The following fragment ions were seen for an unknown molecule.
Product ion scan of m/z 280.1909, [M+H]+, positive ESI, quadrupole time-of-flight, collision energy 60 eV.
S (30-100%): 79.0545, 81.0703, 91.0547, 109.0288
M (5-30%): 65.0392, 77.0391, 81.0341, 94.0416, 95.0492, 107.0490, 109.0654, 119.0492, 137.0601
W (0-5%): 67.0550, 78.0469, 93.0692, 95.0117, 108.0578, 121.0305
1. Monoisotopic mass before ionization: 279.1834
2. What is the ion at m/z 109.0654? C7H9O+
3. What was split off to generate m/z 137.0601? C8H17NO
4. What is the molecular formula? C16H25NO3
5. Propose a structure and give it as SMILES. C1(C)(C)CCCC1(O)CNC(=O)c1occc1C(C)C
